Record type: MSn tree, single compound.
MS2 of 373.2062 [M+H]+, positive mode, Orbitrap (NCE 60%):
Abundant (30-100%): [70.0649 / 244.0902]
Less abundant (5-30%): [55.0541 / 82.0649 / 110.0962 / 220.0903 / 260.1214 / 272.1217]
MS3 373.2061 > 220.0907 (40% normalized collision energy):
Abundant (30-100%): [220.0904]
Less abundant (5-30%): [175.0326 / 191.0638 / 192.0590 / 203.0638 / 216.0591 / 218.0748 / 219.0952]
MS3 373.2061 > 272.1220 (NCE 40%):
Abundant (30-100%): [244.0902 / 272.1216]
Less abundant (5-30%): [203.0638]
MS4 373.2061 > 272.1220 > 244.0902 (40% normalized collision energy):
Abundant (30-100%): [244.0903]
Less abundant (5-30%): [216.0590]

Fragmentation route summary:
C20H29N4OS+ -(C9H15NO)-> C11H14N3S+
C20H29N4OS+ -(C5H11NO)-> C15H18N3S+ -(C2H4)-> C13H14N3S+
FORMULA	C20H28N4OS
SMILES	Cc1nc(NC2CCN(C3CCOCC3)C2)c2c3c(sc2n1)CCCC3
